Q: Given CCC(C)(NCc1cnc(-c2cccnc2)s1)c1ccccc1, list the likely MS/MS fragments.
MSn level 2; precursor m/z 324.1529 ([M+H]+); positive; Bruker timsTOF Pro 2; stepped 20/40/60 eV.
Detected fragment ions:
324.1535 = 0.09 [C19H22N3S+] / 192.0592 = 1.00 [C9H10N3S+] / 176.0405 = 0.23 [C9H8N2S+] / 163.0334 = 0.34 [C8H7N2S+] / 158.0716 = 0.06 / 136.0221 = 0.03 / 133.1019 = 0.22 [C10H13+] / 123.0136 = 0.05 / 105.0702 = 0.04 [C8H9+] / 91.0549 = 0.74
